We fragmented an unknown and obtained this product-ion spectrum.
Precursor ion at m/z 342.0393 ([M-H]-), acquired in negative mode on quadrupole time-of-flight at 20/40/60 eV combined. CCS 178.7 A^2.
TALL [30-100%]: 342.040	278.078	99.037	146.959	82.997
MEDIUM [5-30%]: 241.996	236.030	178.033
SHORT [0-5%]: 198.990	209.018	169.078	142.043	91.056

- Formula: C13H14FN3O3S2
- Present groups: amide; sulfone; thiophene; pyrazole; aryl fluoride
- Best-matching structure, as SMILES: Cc1[nH]nc(C(=O)NC2CC(C)S(=O)(=O)c3sccc32)c1F
